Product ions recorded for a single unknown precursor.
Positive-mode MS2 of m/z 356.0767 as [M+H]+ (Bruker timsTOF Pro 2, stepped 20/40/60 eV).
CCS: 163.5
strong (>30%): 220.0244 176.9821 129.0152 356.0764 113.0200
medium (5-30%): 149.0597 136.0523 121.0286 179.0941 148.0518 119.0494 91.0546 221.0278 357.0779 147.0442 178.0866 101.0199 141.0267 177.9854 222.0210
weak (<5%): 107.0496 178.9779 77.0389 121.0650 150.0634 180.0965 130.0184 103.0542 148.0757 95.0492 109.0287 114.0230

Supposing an [M+H]+ ion, M works out to 356.0767 - 1.0073 = 355.0694 Da.
110 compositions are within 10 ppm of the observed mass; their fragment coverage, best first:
C9H15F2N7O2S2 -0.7 ppm, 98%
C11H13N7O5S -1.3 ppm, 98%
C10H11FN9O3P -3.5 ppm, 98%
C16H15F2NO4S +1.2 ppm, 96%
Equally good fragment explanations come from C16H15F2NO4S and C11H13N7O5S. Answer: C16H15F2NO4S, with +1.2 ppm error and RDBE 9.
Fragment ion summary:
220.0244 C8H8F2NO2S+, loss of C8H8O2
179.0941 C10H13NO2+, loss of C6H3F2O2S
176.9821 C6H3F2O2S+, loss of C10H13NO2
149.0597 C9H9O2+, loss of C7H7F2NO2S
136.0523 C8H8O2+, loss of C8H8F2NO2S
121.0286 C7H5O2+, loss of C9H11F2NO2S
113.0200 C6H3F2+, loss of C10H13NO4S
Substructure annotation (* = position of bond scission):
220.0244 *CN(C)S(=O)(=O)c1ccc(F)cc1F
179.0941 *N(C)CC1COc2ccccc2O1
176.9821 *S(=O)(=O)c1ccc(F)cc1F
149.0597 *CC1COc2ccccc2O1
The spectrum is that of N-[(2,3-dihydro-1,4-benzodioxin-2-yl)methyl]-2,4-difluoro-N-methylbenzene-1-sulfonamide, C16H15F2NO4S, SMILES CN(CC1COc2ccccc2O1)S(=O)(=O)c1ccc(F)cc1F.
